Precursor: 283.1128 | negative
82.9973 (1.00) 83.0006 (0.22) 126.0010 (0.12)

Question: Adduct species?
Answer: [M-H]-
Question: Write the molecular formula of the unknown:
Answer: C13H20N2O3S
Question: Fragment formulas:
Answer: 126.0010 C5H4NOS-; 82.9973 C4H3S-
Question: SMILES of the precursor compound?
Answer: COC(CNC(=O)c1cc(C(N)=O)cs1)C(C)(C)C
Question: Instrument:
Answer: Bruker timsTOF Pro 2
Question: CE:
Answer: 60 eV
Question: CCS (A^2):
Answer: 172.4
